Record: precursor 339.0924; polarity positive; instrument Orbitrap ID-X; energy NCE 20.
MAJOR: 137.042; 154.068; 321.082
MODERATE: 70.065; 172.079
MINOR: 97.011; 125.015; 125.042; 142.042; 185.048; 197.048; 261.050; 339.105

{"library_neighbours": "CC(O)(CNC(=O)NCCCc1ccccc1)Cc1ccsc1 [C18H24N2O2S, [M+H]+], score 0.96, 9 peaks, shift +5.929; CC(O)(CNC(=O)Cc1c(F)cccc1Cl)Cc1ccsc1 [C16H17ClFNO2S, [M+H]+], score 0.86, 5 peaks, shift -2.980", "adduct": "[M+H]+", "candidate_formulas": "C16H19ClN2O2S (-1.3 ppm), C7H21ClFN6O2PS (-1.7 ppm), C9H19ClN8S2 (-3.4 ppm); 53 CHNOPSFCl formulas within 5 ppm", "formula": "C16H19ClN2O2S", "fragments": "321.082 C16H18ClN2OS+, 154.068 C8H12NS+, 137.042 C8H9S+", "neutral_losses": "H2O (water) to 321.082", "diagnostic_ions": "125.015 = chlorobenzyl", "smiles": "CC(O)(CNC(=O)NCc1ccc(Cl)cc1)Cc1ccsc1"}
